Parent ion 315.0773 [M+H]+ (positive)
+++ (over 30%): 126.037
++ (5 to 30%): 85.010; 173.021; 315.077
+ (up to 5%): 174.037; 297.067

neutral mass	314.0701
formula	C14H13F3N2OS
fragments	173.021 C8H4F3O+; 126.037 C6H8NS+
smiles	Cc1nc(CCNC(=O)c2ccc(C(F)(F)F)cc2)cs1
instrument	Orbitrap ID-X
collision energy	NCE 30%
